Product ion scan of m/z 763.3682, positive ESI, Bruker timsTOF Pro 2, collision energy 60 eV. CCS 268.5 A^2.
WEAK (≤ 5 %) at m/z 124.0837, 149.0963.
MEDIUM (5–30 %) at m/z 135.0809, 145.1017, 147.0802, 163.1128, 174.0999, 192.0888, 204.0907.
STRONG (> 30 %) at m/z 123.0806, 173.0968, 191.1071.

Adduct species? [2M+H]+. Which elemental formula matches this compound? C20H23N5O3. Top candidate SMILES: Cc1ccc(CNC(=O)c2nc3nc(C)cc(C)n3n2)c(OC2CCOC2)c1.
